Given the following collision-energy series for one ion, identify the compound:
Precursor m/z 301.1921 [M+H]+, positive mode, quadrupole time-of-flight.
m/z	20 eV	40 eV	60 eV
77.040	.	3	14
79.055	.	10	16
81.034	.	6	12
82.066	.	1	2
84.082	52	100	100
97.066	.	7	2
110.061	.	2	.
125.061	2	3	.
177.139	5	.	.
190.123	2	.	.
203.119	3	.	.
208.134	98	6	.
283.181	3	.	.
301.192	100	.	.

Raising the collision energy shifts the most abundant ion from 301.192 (C18H25N2O2+) to 84.082 (C5H10N+).
{"fragments": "208.134 C12H18NO2+; 84.082 C5H10N+; 81.034 C5H5O+; 79.055 C6H7+; 77.040 C6H5+", "formula": "C18H24N2O2", "smiles": "O=C(C1CC2CCC1O2)N1CCCC(Nc2ccccc2)C1"}
